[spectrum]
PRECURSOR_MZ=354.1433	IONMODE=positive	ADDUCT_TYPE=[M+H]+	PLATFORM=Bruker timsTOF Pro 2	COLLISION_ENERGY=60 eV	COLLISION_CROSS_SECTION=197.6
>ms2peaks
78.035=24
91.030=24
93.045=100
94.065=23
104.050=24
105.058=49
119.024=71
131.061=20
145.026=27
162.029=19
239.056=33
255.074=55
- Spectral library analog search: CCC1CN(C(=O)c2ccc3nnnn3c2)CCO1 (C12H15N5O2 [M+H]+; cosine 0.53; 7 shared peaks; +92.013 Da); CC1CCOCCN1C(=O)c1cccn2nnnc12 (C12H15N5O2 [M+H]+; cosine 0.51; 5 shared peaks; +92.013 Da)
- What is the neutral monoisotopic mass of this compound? 353.1351
- Formulas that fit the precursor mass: C17H18F3N3O2 (+2.6 ppm), C12H21F2N5O3S (+7.7 ppm), C17H24ClN3OS (+9.0 ppm); 66 CHNOPSFCl formulas within 10 ppm
- Give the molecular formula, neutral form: C17H18F3N3O2
- Top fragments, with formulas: 255.074 C12H10F3N2O+, 119.024 C6H3N2O+, 93.045 C5H5N2+
- What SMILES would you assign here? CC(N)C(C)C(=O)Nc1ccc(Oc2ccc(C(F)(F)F)cc2)nc1
